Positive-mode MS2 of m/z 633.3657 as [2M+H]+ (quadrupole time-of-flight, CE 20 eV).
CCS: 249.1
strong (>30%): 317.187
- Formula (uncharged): C18H24N2O3
- IHD? 8
